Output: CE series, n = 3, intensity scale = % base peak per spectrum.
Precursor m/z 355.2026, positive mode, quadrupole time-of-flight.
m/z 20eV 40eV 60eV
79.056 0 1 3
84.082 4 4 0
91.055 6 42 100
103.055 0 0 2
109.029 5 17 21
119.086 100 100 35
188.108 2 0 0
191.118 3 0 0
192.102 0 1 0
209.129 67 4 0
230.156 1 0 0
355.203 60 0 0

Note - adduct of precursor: [M+H]+. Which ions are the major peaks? 209.129 C11H17N2O2+; 119.086 C9H11+; 109.029 C6H5O2+. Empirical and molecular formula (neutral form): C21H26N2O3. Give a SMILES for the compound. Cc1occc1C(=O)NC1CCN(C(=O)C(C)(C)c2ccccc2)CC1.
